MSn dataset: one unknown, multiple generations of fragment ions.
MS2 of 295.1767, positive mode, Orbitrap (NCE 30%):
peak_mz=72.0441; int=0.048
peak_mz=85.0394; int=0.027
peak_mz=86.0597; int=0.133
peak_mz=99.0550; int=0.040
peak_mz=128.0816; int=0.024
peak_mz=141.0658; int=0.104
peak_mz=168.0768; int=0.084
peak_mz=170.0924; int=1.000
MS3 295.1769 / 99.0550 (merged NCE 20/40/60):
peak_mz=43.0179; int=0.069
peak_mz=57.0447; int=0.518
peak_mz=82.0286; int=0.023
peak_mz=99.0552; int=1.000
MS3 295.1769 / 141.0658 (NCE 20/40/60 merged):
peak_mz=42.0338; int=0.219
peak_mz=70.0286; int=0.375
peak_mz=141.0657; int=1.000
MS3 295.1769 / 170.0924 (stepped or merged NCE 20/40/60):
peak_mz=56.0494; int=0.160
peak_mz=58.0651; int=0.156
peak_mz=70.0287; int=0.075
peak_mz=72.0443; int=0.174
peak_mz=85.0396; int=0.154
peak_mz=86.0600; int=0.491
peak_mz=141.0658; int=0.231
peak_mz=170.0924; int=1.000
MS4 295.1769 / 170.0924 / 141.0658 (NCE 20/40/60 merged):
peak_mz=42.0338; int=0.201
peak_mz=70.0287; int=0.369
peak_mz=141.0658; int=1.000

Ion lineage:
C14H23N4O3+, minus C10H16N2O2 gives C4H7N2O+
C14H23N4O3+, minus C8H14N2O gives C6H9N2O2+
C14H23N4O3+, minus C7H11NO gives C7H12N3O2+, minus CH3N gives C6H9N2O2+
Which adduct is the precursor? [M+H]+. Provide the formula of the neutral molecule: C14H22N4O3. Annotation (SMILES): Cc1nnc(C2CN(C(=O)NCC3CCCC3)CCO2)o1.
